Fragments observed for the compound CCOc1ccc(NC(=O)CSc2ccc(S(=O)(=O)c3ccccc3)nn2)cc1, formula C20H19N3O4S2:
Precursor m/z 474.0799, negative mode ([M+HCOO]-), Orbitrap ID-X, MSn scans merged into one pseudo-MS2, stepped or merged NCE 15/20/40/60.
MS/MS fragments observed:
dominant: m/z 63.9624 / 141.0014 / 265.0103
intermediate: m/z 173.0431 / 428.0734
minor: m/z 93.0346 / 118.0298 / 172.0377 / 250.9948 / 290.9901 / 325.0520 / 354.0913
